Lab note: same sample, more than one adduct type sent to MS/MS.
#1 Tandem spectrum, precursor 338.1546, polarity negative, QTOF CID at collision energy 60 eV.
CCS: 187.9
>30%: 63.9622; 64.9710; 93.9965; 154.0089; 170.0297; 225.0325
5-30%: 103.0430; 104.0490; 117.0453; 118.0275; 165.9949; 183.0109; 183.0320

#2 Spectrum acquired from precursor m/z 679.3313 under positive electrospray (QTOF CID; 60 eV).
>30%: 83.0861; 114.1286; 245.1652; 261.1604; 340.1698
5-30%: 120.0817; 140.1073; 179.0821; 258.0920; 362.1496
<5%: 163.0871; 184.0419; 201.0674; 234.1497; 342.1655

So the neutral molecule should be 339.1619 from 338.1546 as [M-H]-, 339.1620 from 679.3313 as [2M+H]+.
Formula: C16H25N3O3S
Fragments: from the [2M+H]+ precursor, 245.1652 C15H21N2O+; 140.1073 C8H14NO+; 120.0817 C8H10N+; 114.1286 C7H16N+; 83.0861 C6H11+
Smiles: CNS(=O)(=O)c1ccc(CNC(=O)N(C)CC2CCCC2)cc1
